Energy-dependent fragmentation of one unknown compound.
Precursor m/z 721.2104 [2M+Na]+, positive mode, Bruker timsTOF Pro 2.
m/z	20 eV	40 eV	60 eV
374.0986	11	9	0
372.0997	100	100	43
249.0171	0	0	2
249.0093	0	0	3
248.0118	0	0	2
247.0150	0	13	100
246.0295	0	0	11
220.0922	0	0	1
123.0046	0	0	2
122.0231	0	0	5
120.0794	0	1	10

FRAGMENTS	120.0794 C6H11NNa+
FORMULA	C16H19N3O4S
SMILES	O=C(CCc1nc(-c2cccs2)no1)NC1(C(=O)O)CCCCC1
